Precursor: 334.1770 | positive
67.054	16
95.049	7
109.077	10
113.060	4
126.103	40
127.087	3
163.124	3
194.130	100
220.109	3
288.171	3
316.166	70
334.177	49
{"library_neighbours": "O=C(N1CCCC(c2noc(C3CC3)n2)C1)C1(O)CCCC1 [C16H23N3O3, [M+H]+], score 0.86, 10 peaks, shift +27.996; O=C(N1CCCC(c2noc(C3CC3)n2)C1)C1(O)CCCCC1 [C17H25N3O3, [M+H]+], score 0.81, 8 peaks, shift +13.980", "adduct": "[M+H]+", "formula": "C17H23N3O4", "precursor_ion": "C17H24N3O4+", "fragments": "316.166 C17H22N3O3+; 194.130 C10H16N3O+; 126.103 C6H12N3+; 109.077 C6H9N2+; 67.054 C5H7+", "neutral_losses": "H2O (water) to 316.166", "rdbe": "8", "smiles": "O=C(O)C1CCC(C(=O)N2CCCC(c3noc(C4CC4)n3)C2)C1", "instrument": "Bruker timsTOF Pro 2", "collision_energy": "stepped 20/40/60 eV", "ccs": "178.3"}
